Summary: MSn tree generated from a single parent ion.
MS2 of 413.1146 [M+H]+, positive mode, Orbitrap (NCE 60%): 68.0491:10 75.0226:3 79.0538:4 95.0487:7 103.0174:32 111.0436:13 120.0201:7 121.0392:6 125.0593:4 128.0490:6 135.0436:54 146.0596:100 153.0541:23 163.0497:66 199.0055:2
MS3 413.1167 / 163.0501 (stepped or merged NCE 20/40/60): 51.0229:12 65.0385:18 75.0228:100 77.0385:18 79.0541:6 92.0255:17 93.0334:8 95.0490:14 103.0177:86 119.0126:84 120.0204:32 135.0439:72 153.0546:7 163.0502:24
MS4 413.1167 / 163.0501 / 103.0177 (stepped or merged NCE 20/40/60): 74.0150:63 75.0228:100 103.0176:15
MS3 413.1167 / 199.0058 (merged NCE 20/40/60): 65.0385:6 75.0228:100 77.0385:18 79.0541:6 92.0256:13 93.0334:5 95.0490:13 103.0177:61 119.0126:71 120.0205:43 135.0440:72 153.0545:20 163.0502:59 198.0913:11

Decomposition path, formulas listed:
C21H21N2O5S+, minus C13H14N2O gives C8H7O4S+
Q: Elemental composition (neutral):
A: C21H20N2O5S
Q: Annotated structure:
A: COC(=O)c1ccc(S(=O)(=O)N2CCC(Oc3ccc4ccccc4n3)C2)cc1
